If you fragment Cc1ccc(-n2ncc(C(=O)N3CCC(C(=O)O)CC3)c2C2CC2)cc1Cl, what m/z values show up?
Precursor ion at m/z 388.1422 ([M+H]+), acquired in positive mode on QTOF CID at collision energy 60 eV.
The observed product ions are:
#Peak m/z	intensity	Ion
125.0163	23	C7H6Cl+
154.0667	20
168.0794	31
169.0876	36
181.0772	27
192.0580	25
195.0928	100
196.0992	68
209.0721	20
216.0457	27
223.0870	21	C14H11N2O+
229.0537	17	C13H10ClN2+
230.0613	24
231.0688	28	C13H12ClN2+
243.0329	46	C13H8ClN2O+
259.0636	22	C14H12ClN2O+
CCS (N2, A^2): 196.3
